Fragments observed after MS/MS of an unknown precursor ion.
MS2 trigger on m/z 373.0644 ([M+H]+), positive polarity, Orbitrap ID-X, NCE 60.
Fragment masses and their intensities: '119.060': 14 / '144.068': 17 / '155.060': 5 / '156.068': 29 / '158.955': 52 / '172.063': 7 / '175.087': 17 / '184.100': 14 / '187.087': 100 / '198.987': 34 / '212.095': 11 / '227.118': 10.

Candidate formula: C17H17BrN4O. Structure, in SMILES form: COc1ccc2nccc(N3CC(Cn4cc(Br)cn4)C3)c2c1. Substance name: 4-{3-[(4-bromo-1H-pyrazol-1-yl)methyl]azetidin-1-yl}-6-methoxyquinoline.
